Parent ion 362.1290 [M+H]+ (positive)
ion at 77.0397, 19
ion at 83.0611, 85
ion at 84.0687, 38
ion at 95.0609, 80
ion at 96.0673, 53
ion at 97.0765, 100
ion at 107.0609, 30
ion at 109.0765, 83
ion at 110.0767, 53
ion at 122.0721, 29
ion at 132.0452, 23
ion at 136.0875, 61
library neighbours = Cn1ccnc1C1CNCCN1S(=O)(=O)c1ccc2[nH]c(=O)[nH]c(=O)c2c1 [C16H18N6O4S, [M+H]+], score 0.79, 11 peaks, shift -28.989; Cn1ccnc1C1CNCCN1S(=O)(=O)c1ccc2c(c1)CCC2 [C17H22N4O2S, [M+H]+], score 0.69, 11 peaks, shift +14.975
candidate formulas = C18H20ClF4N (-0.9 ppm), C13H26ClF2N3S2 (-2.1 ppm), C16H19N5O3S (+2.4 ppm), C14H21FN3O5P (+4.0 ppm), C15H18F3N3O4 (-8.9 ppm); 87 CHNOPSFCl formulas within 10 ppm
formula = C16H19N5O3S
precursor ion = C16H20N5O3S+
rdbe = 10
smiles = Cn1ccnc1C1CNCCN1S(=O)(=O)Cc1noc2ccccc12
instrument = Bruker timsTOF Pro 2
collision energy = 60 eV
ccs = 176.2
